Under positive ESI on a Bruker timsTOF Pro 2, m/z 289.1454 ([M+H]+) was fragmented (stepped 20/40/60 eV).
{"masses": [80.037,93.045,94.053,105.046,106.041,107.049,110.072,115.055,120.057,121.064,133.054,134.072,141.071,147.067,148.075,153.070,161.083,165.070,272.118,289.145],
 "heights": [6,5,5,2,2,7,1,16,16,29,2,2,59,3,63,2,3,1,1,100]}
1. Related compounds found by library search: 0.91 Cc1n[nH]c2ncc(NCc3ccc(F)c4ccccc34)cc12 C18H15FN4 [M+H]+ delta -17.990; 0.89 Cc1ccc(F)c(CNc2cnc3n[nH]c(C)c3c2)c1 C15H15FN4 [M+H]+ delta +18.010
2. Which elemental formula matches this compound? C18H16N4
3. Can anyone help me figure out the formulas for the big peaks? 148.075 C7H8N4+, 141.071 C11H9+, 120.057 C6H6N3+
4. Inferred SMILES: Cc1n[nH]c2ncc(NCc3cccc4ccccc34)cc12
